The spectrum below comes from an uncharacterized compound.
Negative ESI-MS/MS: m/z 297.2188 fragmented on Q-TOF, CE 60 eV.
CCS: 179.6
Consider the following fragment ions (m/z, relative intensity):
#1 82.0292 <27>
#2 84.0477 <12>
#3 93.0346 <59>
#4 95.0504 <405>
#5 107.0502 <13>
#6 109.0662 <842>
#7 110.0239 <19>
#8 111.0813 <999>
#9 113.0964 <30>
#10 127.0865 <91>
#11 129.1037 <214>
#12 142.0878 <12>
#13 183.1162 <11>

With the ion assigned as [M-H]-, the free molecule has mass 297.2188 + 1.0073 = 298.2261.
Entry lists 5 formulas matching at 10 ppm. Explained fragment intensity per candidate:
C16H30N2O3 +1.5 ppm, 99%
C9H27FN8O2 +6.6 ppm, 40%
C14H27FN6 -6.9 ppm, 42%
Note: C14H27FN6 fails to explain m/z 110.0239, but C16H30N2O3 accounts for it as C5H4NO2-.
Formula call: C16H30N2O3 | +1.5 ppm | RDBE 3
Sub-formulas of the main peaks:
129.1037 C6H13N2O-, loss of C10H16O2
127.0865 C6H11N2O-, loss of C10H18O2
111.0813 C7H11O-, loss of C9H18N2O2
109.0662 C7H9O-, loss of C9H20N2O2
95.0504 C6H7O-, loss of C10H22N2O2
Pieces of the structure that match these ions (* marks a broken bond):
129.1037 *NCC(=O)NCC(C)C
127.0865 *NCC(=O)NCC(C)C
111.0813 *OC1CCCC(C)C1
95.0504 *OC1CCCC(*)C1
Top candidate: 2-[(3-methylcyclohexyl)oxy]-N-{[(2-methylpropyl)carbamoyl]methyl}propanamide, C16H30N2O3, SMILES CC(C)CNC(=O)CNC(=O)C(C)OC1CCCC(C)C1
